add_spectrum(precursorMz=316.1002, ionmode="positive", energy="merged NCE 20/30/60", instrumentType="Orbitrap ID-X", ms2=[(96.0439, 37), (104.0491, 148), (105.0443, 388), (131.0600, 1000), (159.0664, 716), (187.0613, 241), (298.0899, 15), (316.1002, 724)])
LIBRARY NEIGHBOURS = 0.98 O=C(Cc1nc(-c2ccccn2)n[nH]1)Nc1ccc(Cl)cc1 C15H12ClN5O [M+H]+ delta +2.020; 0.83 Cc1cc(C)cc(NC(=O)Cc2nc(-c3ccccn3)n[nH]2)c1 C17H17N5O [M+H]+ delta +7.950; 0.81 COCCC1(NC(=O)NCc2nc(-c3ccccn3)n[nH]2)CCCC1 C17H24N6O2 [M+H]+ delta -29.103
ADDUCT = [M+H]+
CANDIDATE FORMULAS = C15H19F2NS2 (+0.7 ppm), C15H11F2N5O (-0.8 ppm), C10H23ClN3O2PS (-2.5 ppm), C10H11F6N5 (+3.4 ppm); 25 CHNOPSFCl formulas within 5 ppm
FORMULA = C15H11F2N5O
FRAGMENTS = 187.0613 C9H7N4O+; 159.0664 C8H7N4+
SMILES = O=C(Cc1nc(-c2ccccn2)n[nH]1)Nc1cc(F)ccc1F
NAME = N-(2,5-DIFLUOROPHENYL)-2-[3-(PYRIDIN-2-YL)-1H-1,2,4-TRIAZOL-5-YL]ACETAMIDE
